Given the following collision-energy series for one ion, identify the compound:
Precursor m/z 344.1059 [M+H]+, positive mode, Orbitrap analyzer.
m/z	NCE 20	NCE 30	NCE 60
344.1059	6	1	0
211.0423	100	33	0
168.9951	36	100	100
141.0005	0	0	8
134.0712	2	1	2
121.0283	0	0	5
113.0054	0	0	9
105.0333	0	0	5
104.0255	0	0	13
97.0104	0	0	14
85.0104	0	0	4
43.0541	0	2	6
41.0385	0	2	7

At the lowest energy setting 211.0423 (C10H11O3S+) is the base peak; at the highest, 168.9951 (C7H5O3S+) is.
1. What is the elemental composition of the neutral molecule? C17H17N3O3S
2. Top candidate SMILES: CCCS(=O)(=O)c1ccccc1C(=O)Nc1nc2ccccc2[nH]1
